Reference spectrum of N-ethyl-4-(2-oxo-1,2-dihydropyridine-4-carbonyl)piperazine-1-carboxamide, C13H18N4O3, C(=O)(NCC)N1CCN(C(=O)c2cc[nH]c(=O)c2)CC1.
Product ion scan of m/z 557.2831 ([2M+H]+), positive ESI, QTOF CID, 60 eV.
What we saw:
85.0774, 26 "C4H9N2+"; 94.0290, 95 "C5H4NO+"; 122.0243, 835 "C6H4NO2+"; 148.0404, 74 "C8H6NO2+"; 165.0667, 569 "C8H9N2O2+"; 191.0825, 113 "C10H11N2O2+"; 208.1089, 1000 "C10H14N3O2+"; 234.0875, 62 "C11H12N3O3+"
CCS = 227.7
